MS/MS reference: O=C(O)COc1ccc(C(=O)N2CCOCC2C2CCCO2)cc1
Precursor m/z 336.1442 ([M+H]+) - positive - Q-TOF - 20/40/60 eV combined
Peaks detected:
- peak(179.0345, 100)
- peak(121.0289, 46)
- peak(336.1448, 14)
- peak(93.0340, 7)
Ion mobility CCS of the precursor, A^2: 179.4
